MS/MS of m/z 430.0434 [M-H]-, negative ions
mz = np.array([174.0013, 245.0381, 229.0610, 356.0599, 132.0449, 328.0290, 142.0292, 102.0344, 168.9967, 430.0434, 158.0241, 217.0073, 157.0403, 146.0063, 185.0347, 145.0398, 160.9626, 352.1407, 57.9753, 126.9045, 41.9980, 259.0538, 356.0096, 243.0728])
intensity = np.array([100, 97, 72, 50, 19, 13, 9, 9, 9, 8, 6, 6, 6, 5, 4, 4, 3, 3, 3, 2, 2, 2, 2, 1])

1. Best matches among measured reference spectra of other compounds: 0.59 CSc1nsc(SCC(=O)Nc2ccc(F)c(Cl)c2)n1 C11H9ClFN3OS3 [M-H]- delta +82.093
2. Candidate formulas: C20H15ClFN3O3S (0.0 ppm), C13H20ClF5NO3PS (-0.8 ppm), C15H18ClN5O4S2 (+4.2 ppm); 151 CHNOPSFCl formulas within 5 ppm
3. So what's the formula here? C20H15ClFN3O3S
4. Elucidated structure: CCn1c(SCC(=O)Nc2ccc(F)c(Cl)c2)nc2c(oc3ccccc32)c1=O
5. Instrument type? Orbitrap ID-X
6. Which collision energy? stepped or merged NCE 20/30/60
